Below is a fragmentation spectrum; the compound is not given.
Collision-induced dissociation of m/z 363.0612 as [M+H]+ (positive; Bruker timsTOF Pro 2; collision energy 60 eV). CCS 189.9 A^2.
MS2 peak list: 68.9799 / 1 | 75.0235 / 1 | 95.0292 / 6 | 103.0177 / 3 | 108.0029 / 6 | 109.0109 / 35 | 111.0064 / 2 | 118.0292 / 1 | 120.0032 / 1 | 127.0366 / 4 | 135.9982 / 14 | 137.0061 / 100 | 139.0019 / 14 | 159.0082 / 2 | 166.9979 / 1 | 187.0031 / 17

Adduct [M+H]+ -> M = 363.0612 - 1.0073 = 362.0539 Da
158 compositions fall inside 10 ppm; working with C17H12F2N2O3S (+0.7 ppm; RDBE 12).
Reading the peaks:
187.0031 C8H5F2OS+, loss of C9H8N2O2
137.0061 C7H5OS+, loss of C10H8F2N2O2
135.9982 C7H4OS+, loss of C10H9F2N2O2
109.0109 C6H5S+, loss of C11H8F2N2O3
108.0029 C6H4S+, loss of C11H9F2N2O3
103.0177 C7H3O+, loss of C10H10F2N2O2S
Explained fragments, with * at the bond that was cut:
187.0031 *C(=O)c1ccc(SC(F)F)cc1
137.0061 *Sc1ccc(C(*)=O)cc1
135.9982 *Sc1ccc(C(*)=O)cc1
109.0109 *Sc1ccc(*)cc1
Conclusion: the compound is S(c1ccc(C(=O)Nc2ccc3c(c2)C(=O)N(C)C3=O)cc1)C(F)F, formula C17H12F2N2O3S.
